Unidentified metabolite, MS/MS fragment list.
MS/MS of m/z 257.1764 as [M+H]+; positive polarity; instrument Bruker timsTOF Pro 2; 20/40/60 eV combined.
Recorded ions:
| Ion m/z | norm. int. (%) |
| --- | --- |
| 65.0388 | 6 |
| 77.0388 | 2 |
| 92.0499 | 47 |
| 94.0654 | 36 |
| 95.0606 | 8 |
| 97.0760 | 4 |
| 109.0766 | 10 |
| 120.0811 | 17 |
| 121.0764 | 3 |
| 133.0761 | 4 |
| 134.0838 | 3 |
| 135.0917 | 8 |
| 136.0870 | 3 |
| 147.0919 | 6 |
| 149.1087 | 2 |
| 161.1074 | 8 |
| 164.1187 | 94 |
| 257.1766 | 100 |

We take [M+H]+, so the intact neutral weighs 257.1764 - 1.0073 = 256.1691 Da.
For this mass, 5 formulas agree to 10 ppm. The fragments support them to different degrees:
C15H20N4 +1.3 ppm, 99%
C12H21FN4O -3.2 ppm, 93%
C14H25ClN2 -5.9 ppm, 26%
C14H24O4 +6.5 ppm, 2%
Fragment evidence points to C15H20N4; deviation +1.3 ppm, 8 rings plus double bonds.
My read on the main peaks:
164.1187 C9H14N3+, loss of C6H7N
161.1074 C10H13N2+, loss of C5H8N2
135.0917 C8H11N2+, loss of C7H10N2
120.0811 C8H10N+, loss of C7H11N3
109.0766 C6H9N2+, loss of C9H12N2
95.0606 C5H7N2+, loss of C10H14N2
94.0654 C6H8N+, loss of C9H13N3
92.0499 C6H6N+, loss of C9H15N3
65.0388 C5H5+, loss of C10H16N4
Our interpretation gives 3-{[3-(5-methyl-1H-pyrazol-3-yl)piperidin-1-yl]methyl}pyridine (C15H20N4): Cc1cc(C2CCCN(Cc3cccnc3)C2)n[nH]1
